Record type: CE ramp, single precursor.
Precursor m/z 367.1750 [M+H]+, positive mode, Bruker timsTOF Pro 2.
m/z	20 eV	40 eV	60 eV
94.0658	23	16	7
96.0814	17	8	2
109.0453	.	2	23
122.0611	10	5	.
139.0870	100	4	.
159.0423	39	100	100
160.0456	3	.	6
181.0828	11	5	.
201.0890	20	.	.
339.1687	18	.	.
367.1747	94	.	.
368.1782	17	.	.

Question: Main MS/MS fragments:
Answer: 201.0890 C11H12F3+; 181.0828 C11H11F2+; 159.0423 C8H6F3+; 109.0453 C7H6F+; 96.0814 C6H10N+
Question: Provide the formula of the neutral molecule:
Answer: C18H21F3N4O
Question: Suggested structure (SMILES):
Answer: CCCC(NC(=O)C1CCc2[nH]nnc2C1)c1cccc(C(F)(F)F)c1
